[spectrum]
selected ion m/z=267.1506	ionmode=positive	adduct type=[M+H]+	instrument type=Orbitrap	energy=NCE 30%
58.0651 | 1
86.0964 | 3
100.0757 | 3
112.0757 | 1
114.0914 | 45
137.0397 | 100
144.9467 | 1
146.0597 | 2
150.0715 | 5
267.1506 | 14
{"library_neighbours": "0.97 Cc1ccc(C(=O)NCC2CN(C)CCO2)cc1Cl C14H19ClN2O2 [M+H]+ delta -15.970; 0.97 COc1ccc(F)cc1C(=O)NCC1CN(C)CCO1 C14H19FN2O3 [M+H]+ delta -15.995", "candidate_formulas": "C15H23O2P (-0.9 ppm), C14H19FN2O2 (+1.0 ppm), C7H19FN8S (-1.6 ppm), C16H23ClO (-1.6 ppm), C11H20F2N2O3 (-3.3 ppm); 6 CHNOPSFCl formulas within 5 ppm", "formula": "C14H19FN2O2", "fragments": "150.0715 C9H9FN+; 137.0397 C8H6FO+; 114.0914 C6H12NO+; 100.0757 C5H10NO+", "smiles": "Cc1cc(C(=O)NCC2CN(C)CCO2)ccc1F"}
